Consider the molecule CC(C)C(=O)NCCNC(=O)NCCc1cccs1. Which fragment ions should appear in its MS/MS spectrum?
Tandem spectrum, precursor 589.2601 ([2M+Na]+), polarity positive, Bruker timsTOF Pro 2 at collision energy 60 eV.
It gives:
87.055, 2 = C3H7N2O+; 111.026, 5 = C6H7S+; 114.091, 3 = C6H12NO+; 153.101, 4; 179.079, 9 = C7H12N2NaO2+; 306.125, 100 = C13H21N3NaO2S+
